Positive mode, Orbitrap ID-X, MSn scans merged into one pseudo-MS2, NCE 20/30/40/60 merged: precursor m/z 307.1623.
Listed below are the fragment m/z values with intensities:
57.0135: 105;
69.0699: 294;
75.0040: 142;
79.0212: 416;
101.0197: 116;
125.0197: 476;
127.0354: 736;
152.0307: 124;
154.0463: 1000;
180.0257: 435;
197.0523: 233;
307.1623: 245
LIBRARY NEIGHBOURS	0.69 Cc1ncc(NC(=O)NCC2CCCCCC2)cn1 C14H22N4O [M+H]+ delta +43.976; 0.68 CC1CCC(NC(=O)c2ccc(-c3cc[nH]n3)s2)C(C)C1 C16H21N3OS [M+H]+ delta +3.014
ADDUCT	[M+H]+
FORMULA	C17H20F2N2O
FRAGMENTS	197.0523 C9H7F2N2O+; 180.0257 C9H4F2NO+; 154.0463 C8H6F2N+; 152.0307 C8H4F2N+; 69.0699 C5H9+
RDBE	8
GROUPS	amide; benzene ring; indole; aryl fluoride
SMILES	CC1(C)CCC(NC(=O)c2cc3c(F)cc(F)cc3[nH]2)CC1
